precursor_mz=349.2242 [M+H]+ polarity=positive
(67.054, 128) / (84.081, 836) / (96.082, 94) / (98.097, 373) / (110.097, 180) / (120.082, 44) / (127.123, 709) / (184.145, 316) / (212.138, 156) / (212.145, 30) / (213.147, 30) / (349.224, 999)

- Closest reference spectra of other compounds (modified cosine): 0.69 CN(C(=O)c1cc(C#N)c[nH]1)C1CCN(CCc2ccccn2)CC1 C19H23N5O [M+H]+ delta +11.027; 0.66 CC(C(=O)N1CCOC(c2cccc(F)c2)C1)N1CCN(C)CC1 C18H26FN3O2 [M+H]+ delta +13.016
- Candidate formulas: C18H28N4O3 (+2.2 ppm), C16H33N2O4P (-2.5 ppm), C13H26F2N8O (-8.2 ppm); 22 CHNOPSFCl formulas within 10 ppm
- Proposed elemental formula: C18H28N4O3
- Structural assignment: COc1ccc(C)cc1NC(=O)CNC(=O)CN1CC(C)C(CN)C1
- Which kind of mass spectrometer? Bruker timsTOF Pro 2
- Which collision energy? 20/40/60 eV combined
- CCS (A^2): 192.0
